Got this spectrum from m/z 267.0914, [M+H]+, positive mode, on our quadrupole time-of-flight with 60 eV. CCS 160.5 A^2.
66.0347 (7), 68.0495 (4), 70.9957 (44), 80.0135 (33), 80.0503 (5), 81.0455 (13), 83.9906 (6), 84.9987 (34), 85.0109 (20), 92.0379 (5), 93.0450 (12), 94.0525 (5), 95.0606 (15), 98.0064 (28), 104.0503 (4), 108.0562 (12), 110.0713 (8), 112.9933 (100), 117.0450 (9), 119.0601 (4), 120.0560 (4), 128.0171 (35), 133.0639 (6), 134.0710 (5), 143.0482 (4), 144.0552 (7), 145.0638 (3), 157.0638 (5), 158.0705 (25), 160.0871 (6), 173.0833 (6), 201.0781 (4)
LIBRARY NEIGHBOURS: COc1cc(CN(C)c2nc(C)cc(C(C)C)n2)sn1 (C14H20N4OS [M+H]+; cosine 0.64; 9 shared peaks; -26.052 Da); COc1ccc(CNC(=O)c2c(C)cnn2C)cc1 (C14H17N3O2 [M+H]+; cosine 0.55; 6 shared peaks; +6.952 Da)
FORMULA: C11H14N4O2S
FRAGMENTS: 128.0171 C5H6NOS+; 98.0064 C4H4NS+; 95.0606 C5H7N2+; 84.9987 C3H3NS+; 81.0455 C4H5N2+
SMILES: COc1cc(CN(C)c2nccc(CO)n2)sn1
